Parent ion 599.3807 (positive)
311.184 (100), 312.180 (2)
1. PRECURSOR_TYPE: [2M+Na]+
2. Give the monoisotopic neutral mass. 288.1950
3. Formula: C16H24N4O
4. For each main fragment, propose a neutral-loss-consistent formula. 311.184 C16H24N4NaO+
5. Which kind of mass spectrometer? Bruker timsTOF Pro 2
6. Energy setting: 20/40/60 eV combined
7. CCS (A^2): 258.6
